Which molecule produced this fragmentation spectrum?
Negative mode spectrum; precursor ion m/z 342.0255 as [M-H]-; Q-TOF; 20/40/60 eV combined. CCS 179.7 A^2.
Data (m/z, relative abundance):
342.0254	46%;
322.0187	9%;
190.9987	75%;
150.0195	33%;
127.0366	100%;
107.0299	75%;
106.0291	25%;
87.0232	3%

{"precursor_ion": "C14H10F2NO5S-", "neutral_losses": "FH (hydrogen fluoride) to 322.0187", "formula": "C14H11F2NO5S", "groups": "carboxylic acid, phenol, aniline nitrogen, sulfonamide, benzene ring, aryl fluoride", "smiles": "Cc1cc(S(=O)(=O)Nc2ccc(C(=O)O)cc2O)c(F)cc1F"}
